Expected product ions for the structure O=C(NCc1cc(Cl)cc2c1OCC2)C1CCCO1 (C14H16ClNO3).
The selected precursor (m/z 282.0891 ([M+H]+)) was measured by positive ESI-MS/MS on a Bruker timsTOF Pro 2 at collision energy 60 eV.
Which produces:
71.0489(3) (C4H7O+)
77.0385(90) (C6H5+)
78.0459(24)
102.0469(9) (C8H6+)
103.0544(100) (C8H7+)
104.0619(55) (C8H8+)
131.0500(11) (C9H7O+)
132.0570(11)
139.0314(60) (C8H8Cl+)
167.0260(12) (C9H8ClO+)
